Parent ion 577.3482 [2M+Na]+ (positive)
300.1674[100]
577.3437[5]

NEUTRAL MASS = 277.1790
FORMULA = C15H23N3O2
INSTRUMENT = Bruker timsTOF Pro 2
COLLISION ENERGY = 20 eV
CCS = 252.6
